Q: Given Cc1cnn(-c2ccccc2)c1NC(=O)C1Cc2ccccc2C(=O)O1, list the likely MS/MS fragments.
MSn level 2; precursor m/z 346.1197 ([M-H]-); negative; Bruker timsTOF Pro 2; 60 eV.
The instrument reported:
79.0300 100
92.0505 79
172.0871 74
117.0456 61
101.0397 17
93.0357 14
183.0447 13
157.0637 13
116.0506 12
77.0402 11
210.0690 9
171.0801 8
141.0455 8
118.0290 6
103.0568 5
169.0424 5
Collision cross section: 180.0
